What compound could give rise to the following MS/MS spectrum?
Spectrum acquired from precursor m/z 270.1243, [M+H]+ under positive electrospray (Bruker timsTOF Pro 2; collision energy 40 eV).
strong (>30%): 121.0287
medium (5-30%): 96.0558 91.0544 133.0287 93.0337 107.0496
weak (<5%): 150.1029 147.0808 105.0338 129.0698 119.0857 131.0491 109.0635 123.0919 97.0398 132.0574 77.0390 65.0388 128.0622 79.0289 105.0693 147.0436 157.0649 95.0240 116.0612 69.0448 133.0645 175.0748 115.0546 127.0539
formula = C15H15N3O2
smiles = O=C(Nc1cnccn1)c1ccccc1OCC1CC1
